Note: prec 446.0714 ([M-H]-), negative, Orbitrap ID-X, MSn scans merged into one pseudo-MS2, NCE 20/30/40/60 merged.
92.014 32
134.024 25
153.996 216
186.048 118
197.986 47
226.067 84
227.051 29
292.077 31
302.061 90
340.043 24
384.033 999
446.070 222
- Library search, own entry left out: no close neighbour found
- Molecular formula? C21H18FNO7S
- Precursor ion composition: C21H17FNO7S-
- Assign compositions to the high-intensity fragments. 384.033 C19H11FNO5S-, 186.048 C12H7FO-, 153.996 C6H4NO2S-
- Annotation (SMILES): O=C(OCCO)c1ccc(NS(=O)(=O)c2cccc(-c3cc(F)ccc3O)c2)cc1O
